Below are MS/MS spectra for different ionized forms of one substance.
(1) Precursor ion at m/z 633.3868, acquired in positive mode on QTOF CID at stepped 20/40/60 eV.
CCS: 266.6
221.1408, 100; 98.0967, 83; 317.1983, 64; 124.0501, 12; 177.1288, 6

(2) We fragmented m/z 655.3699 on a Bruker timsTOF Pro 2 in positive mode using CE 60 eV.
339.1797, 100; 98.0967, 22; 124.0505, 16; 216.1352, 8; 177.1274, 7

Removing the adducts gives 316.1898 from 633.3868 as [2M+H]+, 316.1903 from 655.3699 as [2M+Na]+.
Which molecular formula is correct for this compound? C17H24N4O2
Formula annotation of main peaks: from the [2M+Na]+ precursor, 339.1797 C17H24N4NaO2+; 216.1352 C12H19NNaO+; 177.1274 C12H17O+; 124.0505 C5H6N3O+; 98.0967 C6H12N+
Connectivity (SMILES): CCc1ccc(C2CC(C)CCN2C(=O)Nc2cnn(C)c2)o1
Exam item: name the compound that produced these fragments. 2-(5-ethylfuran-2-yl)-4-methyl-N-(1-methyl-1H-pyrazol-4-yl)piperidine-1-carboxamide
